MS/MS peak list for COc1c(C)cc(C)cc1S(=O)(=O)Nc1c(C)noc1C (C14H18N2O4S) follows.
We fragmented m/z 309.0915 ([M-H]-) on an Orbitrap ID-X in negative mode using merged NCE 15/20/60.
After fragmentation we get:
STRONG [over 30%] | 199.0428
MEDIUM [5 to 30%] | 63.9620	120.0577	309.0911
WEAK [up to 5%] | 135.0447	135.0811
